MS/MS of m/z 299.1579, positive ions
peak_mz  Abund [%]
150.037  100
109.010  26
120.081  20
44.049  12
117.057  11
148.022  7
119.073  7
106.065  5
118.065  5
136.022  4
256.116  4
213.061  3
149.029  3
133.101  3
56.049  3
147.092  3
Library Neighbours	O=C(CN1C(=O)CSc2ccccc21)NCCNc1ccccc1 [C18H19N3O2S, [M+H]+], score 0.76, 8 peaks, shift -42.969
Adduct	[M+H]+
Candidate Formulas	C18H22N2S (+0.9 ppm), C10H18N8O3 (+1.5 ppm), C17H24ClFO (+2.2 ppm), C16H24FO2P (+2.8 ppm); 13 CHNOPSFCl formulas within 5 ppm
Formula	C18H22N2S
Fragments	150.037 C8H8NS+, 120.081 C8H10N+, 117.057 C8H7N+, 109.010 C6H5S+, 44.049 C2H6N+
Class	Diazinanes / Piperazines
Groups	secondary amine; aniline nitrogen; benzene ring; piperazine
Name	Vortioxetine
Smiles	Cc1ccc(Sc2ccccc2N2CCNCC2)c(C)c1
Instrument	Orbitrap ID-X
Collision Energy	NCE 45
